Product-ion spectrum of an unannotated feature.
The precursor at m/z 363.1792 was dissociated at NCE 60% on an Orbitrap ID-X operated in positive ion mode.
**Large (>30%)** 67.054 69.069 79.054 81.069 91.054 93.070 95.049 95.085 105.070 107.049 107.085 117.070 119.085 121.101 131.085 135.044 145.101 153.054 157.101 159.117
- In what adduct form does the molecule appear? [M+H]+
- Which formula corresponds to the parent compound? C20H26O6
- Write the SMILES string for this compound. C=C1C(=O)C23CC1CC(O)C2C12COC(O)C1C(C)(C)CCC2OC3=O
- Structure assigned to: Nodosin
